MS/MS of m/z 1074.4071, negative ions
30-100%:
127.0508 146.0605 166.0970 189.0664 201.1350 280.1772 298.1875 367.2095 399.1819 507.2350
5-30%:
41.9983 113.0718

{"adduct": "[M+Cl]-", "formula": "C46H65N13O11S2", "fragments": "201.1350 C8H17N4O2-; 41.9983 CNO-", "smiles": "NCCCCC(NC(=O)C1CCCN1C(=O)C1CSSCC(N)C(=O)NC(Cc2ccccc2)C(=O)NC(Cc2ccccc2)C(=O)NC(CCC(N)=O)C(=O)NC(CC(N)=O)C(=O)N1)C(=O)NCC(N)=O", "name": "Felypressin", "instrument": "Orbitrap ID-X, MSn scans merged into one pseudo-MS2", "collision_energy": "stepped or merged NCE 20/30/40/60"}
